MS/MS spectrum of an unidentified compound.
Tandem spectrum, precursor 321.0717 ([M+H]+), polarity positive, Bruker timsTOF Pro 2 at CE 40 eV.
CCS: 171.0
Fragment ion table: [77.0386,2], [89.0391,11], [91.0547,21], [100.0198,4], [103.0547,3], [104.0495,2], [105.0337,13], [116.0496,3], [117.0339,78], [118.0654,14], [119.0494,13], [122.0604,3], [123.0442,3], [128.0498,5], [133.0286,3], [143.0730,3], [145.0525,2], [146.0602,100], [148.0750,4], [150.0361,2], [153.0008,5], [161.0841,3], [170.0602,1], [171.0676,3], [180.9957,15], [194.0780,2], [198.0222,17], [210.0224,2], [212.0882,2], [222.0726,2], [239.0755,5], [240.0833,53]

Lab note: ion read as [M+H]+, so M = 321.0717 - 1.0073 = 320.0644 Da.
Taking C12H14F2N2O4S from the 94 candidates at 10 ppm (+0.6 ppm error, RDBE 6).
Taking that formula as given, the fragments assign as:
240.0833 C12H12F2NO2+, loss of H3NO2S
198.0222 C8H8NO3S+, loss of C4H7F2NO
146.0602 C9H8NO+, loss of C3H7F2NO3S
117.0339 C8H5O+, loss of C4H10F2N2O3S
91.0547 C7H7+, loss of C5H8F2N2O4S
Substructure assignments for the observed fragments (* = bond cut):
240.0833 *c1cccc(C(=O)N2CC(O)(C(F)F)C2)c1C
198.0222 *C(=O)c1cccc(S(N)(=O)=O)c1C
117.0339 *C(=O)c1cccc(*)c1C
91.0547 *c1cccc(*)c1C
Final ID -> Cc1c(C(=O)N2CC(O)(C(F)F)C2)cccc1S(N)(=O)=O | C12H14F2N2O4S
